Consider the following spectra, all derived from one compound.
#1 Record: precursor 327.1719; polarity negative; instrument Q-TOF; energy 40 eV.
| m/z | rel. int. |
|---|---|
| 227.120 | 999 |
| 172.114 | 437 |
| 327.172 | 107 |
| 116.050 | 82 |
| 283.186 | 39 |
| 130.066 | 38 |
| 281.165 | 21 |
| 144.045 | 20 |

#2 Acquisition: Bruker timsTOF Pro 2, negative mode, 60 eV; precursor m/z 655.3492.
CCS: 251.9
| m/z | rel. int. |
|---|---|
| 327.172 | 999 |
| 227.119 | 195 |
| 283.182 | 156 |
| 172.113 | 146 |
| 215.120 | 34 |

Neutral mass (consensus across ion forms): 328.1792 from 327.1719 as [M-H]-, 328.1782 from 655.3492 as [2M-H]-
Q: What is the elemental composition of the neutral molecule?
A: C19H24N2O3
Q: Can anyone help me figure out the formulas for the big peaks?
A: from the [M-H]- precursor, 227.120 C14H15N2O-; 172.114 C12H14N-; 130.066 C9H8N-; 116.050 C8H6N-
Q: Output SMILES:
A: CC(C)Cn1cc(C(=O)N2CCC(C(=O)O)CC2)c2ccccc21
